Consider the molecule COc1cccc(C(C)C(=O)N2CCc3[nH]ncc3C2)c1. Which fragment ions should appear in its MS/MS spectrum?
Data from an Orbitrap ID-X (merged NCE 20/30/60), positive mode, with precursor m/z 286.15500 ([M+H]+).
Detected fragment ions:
# STRONG (above 30% of base peak)
124.08683, 135.08030, 286.15531, 105.06963, 95.06019, 80.04923
# MEDIUM (5-30%)
107.06022, 79.05396
